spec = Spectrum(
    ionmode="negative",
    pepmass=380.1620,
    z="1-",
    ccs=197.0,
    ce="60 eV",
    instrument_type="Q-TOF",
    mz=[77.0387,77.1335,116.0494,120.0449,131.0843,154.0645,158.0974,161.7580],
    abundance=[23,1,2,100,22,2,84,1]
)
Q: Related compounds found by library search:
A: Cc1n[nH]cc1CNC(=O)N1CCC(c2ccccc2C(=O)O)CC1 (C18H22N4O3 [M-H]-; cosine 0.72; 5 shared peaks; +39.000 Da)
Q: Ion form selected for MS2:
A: [M-H]-
Q: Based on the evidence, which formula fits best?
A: C21H23N3O4
Q: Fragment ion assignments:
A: 158.0974 C11H12N-; 120.0449 C7H6NO-; 77.0387 C6H5-
Q: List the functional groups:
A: carboxylic acid, amide, urea, benzene ring, piperidine
Q: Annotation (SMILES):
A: NC(=O)c1ccc(CNC(=O)N2CCC(c3ccccc3C(=O)O)CC2)cc1
